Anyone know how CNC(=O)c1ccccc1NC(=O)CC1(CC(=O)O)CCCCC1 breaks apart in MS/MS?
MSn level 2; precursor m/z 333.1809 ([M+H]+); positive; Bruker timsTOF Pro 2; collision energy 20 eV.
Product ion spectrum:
mass	relative abundance
120.0448	59
123.0806	9
151.0871	100
183.1022	29
284.1291	59
302.1394	88
